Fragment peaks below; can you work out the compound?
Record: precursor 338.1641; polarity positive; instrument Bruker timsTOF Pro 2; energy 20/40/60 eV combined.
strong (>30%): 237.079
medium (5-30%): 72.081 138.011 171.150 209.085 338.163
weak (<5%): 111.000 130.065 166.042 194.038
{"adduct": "[M+H]+", "formula": "C17H24ClN3O2", "smiles": "CCN(CC)C(=O)CN(C)C1CCN(c2ccccc2Cl)C1=O", "name": "2-{[1-(2-chlorophenyl)-2-oxopyrrolidin-3-yl](methyl)amino}-N,N-diethylacetamide"}
